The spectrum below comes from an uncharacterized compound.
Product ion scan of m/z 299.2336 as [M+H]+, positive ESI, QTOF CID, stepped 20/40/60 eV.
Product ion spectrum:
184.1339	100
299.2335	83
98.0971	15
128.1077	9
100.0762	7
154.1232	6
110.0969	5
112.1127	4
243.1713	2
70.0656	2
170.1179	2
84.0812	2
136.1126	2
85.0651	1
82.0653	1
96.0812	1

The [M+H]+ assignment implies a neutral mass of 299.2336 - 1.0073 = 298.2263 Da.
Even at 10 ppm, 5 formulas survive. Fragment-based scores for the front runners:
C16H30N2O3 +2.3 ppm, 100%
C14H27FN6 -6.0 ppm, 19%
C16H30F4 -6.8 ppm, 0%
The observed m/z 184.1339 matches C10H18NO2+, which is contained in C16H30N2O3 and absent from C14H27FN6.
Since C16H30N2O3 explains more fragment intensity than any rival, it was chosen (+2.3 ppm, RDBE 3).
MS2 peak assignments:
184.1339 C10H18NO2+, loss of C6H13NO
154.1232 C9H16NO+, loss of C7H15NO2
128.1077 C7H14NO+, loss of C9H17NO2
100.0762 C5H10NO+, loss of C11H21NO2; methylene-morpholinium
98.0971 C6H12N+, loss of C10H19NO3
Here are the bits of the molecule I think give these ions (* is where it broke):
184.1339 *CC1(CO)COCC2(CCC2)N1C
128.1077 *CNC1COC(C)(C)C1
98.0971 *CC1(N(*)C)CCC1
Assigned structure OCC1(CNC2COC(C)(C)C2)COCC2(CCC2)N1C; molecular formula C16H30N2O3.
Without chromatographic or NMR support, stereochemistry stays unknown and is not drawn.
